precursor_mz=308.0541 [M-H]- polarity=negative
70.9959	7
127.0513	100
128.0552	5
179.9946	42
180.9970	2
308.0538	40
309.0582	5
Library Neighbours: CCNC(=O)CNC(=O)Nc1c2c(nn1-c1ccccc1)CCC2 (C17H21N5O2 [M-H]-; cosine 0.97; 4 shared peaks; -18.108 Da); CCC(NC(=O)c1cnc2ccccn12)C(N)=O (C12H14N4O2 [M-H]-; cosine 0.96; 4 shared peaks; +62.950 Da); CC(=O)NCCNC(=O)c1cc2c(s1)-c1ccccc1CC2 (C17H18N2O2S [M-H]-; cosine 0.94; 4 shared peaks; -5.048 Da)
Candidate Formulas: C13H15N3O2S2 (+2.6 ppm), C12H11F4NO4 (-3.4 ppm), C10H14ClF2N5S (-4.1 ppm), C10H19ClF3NS2 (+4.6 ppm), C8H13FN5O5P (-7.9 ppm); 66 CHNOPSFCl formulas within 10 ppm
Formula: C13H15N3O2S2
Fragments: 179.9946 C8H6NS2-; 127.0513 C5H7N2O2-
Name: 2-methyl-2-{[4-methyl-2-(thiophen-3-yl)-1,3-thiazol-5-yl]formamido}propanamide
Smiles: Cc1nc(-c2ccsc2)sc1C(=O)NC(C)(C)C(N)=O
Instrument: Bruker timsTOF Pro 2
Collision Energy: 20 eV
Ccs: 174.9
